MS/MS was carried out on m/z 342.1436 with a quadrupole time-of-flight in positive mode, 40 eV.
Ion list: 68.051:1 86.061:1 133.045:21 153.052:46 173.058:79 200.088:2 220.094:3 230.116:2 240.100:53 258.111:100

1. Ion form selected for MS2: [M+H]+
2. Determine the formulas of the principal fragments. 258.111 C13H15F3NO+, 240.100 C13H13F3N+, 220.094 C13H12F2N+, 173.058 C9H8F3+
3. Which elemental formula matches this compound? C16H18F3N3O2
4. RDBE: 8
5. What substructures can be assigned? alcohol, tertiary amine, benzene ring, pyrrolidine, trifluoromethyl
6. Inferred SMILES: Cc1noc(C2CC(O)CN2CCc2cccc(C(F)(F)F)c2)n1
